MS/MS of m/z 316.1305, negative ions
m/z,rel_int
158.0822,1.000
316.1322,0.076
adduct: [M-H]-
formula: C16H19N3O4
precursor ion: C16H18N3O4-
rdbe: 9
smiles: O=C(O)CN(C(=O)Cc1cnn2ccccc12)C1CCOCC1
instrument: Bruker timsTOF Pro 2
collision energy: 20 eV
ccs: 179.2
